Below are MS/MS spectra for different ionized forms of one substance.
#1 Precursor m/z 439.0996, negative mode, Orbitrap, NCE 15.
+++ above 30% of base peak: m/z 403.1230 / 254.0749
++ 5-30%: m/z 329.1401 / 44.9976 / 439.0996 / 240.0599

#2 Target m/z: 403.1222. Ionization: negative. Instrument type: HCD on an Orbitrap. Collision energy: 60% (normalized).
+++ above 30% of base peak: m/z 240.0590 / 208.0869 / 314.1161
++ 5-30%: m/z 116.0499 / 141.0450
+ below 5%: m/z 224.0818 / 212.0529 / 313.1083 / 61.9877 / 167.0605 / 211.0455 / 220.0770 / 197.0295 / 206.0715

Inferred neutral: 404.1302 from 439.0996 as [M+Cl]-; 404.1295 from 403.1222 as [M-H]-
Which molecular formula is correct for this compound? C22H20N4O2S
Which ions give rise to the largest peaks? from the [M-H]- precursor, 240.0590 C13H10N3S-, 208.0869 C13H10N3-, 116.0499 C8H6N-
Compound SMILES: c1ccccc1-c1cnn2c(SCC(=O)Nc3ccc(OC)cc3)cc(C)nc12
